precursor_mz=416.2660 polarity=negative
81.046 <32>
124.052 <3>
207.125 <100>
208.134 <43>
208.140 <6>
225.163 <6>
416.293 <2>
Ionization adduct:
[M-H]-
Which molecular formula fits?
C22H35N5O3
Identified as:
N-{1-[2-(cyclohexylformamido)-3-methylbutanoyl]piperidin-4-yl}-1-methyl-1H-pyrazole-4-carboxamide
Give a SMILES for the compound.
CC(C)C(NC(=O)C1CCCCC1)C(=O)N1CCC(NC(=O)c2cnn(C)c2)CC1
MS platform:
Bruker timsTOF Pro 2
Which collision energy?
40 eV
Collision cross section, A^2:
198.4
